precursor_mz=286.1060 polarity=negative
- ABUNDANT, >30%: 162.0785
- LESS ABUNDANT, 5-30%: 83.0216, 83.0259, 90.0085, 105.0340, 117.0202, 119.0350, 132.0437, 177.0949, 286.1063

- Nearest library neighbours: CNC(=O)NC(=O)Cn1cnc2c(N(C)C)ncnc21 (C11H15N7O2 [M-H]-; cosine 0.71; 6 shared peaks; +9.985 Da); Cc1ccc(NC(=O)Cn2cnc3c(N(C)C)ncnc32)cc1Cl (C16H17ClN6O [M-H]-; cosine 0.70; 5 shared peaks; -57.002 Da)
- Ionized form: [M-H]-
- Best-fit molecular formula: C12H13N7O2
- Interpreted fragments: 162.0785 C7H8N5-, 119.0350 C5H3N4-, 83.0259 C3H3N2O-
- The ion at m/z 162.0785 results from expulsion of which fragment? C5H4N2O2
- Output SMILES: CN(C)c1ncnc2c1ncn2CC(=O)Nc1ccon1
- Compound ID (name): 2-[6-(dimethylamino)-9H-purin-9-yl]-N-(1,2-oxazol-3-yl)acetamide
- MS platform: Bruker timsTOF Pro 2
- Energy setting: 20/40/60 eV combined
- Collision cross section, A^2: 179.2
